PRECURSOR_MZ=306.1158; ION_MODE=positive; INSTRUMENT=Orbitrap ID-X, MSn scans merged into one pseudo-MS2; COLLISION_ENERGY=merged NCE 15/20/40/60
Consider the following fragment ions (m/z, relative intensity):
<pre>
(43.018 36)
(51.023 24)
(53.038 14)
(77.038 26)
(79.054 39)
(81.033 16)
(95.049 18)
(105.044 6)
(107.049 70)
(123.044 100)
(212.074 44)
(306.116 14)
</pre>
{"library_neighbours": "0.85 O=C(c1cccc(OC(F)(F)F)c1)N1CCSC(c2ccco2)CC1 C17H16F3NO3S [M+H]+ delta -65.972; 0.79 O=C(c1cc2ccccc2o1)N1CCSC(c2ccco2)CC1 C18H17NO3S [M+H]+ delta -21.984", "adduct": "[M+H]+", "candidate_formulas": "C16H19NO3S (-0.1 ppm), C6H15ClF3N9 (-1.9 ppm), C10H20N5O2PS (+3.2 ppm), C10H22Cl2FN3O2 (+4.0 ppm), C11H19F4NO2S (+4.1 ppm); 21 CHNOPSFCl formulas within 5 ppm", "formula": "C16H19NO3S", "precursor_ion": "C16H20NO3S+", "fragments": "212.074 C10H14NO2S+; 123.044 C7H7O2+; 107.049 C7H7O+; 79.054 C6H7+; 77.038 C6H5+", "smiles": "Cc1cc(C(=O)N2CCSC(c3ccco3)CC2)c(C)o1"}
